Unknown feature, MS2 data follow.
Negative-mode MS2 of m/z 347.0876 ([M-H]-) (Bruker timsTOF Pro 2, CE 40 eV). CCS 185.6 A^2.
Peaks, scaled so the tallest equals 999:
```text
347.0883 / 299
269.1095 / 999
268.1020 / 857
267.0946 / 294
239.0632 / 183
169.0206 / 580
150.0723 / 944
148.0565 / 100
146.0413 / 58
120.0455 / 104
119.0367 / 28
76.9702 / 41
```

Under [M-H]-, neutral M equals 347.0876 + 1.0073 = 348.0949 Da.
Mass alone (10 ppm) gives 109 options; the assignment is C17H17FN2O3S, error +1.4 ppm, RDBE 10.
How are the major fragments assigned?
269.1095 C16H14FN2O-, loss of CH2O2S
268.1020 C16H13FN2O-, loss of CH3O2S
267.0946 C16H12FN2O-, loss of CH4O2S
239.0632 C14H8FN2O-, loss of C3H8O2S
150.0723 C9H9FN-, loss of C8H7NO3S
148.0565 C9H7FN-, loss of C8H9NO3S
120.0455 C7H6NO-, loss of C10H10FNO2S
Best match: N1(C(=O)c2ccc(NS(C)(=O)=O)cc2)CCCc2cc(F)ccc21 [C17H17FN2O3S]
